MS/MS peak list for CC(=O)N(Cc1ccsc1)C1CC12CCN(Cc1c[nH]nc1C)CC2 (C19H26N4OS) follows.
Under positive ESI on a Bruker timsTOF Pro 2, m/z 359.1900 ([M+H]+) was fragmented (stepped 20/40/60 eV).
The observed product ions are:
n|m/z|RelativeIntensity
1|95.0606|641
2|97.0109|670
3|108.0810|61
4|110.0967|118
5|126.0375|100
6|265.1372|530
7|267.1352|41
8|359.1909|1000
CCS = 186.2
